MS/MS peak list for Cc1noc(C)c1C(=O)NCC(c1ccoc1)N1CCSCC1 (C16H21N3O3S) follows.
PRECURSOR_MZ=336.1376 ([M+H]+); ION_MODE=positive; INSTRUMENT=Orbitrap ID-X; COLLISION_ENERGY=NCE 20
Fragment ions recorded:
strong (>30%): 124.039 [C6H6NO2+] 233.092 [C12H13N2O3+]
medium (5-30%): 104.053 [C4H10NS+] 336.138 [C16H22N3O3S+]
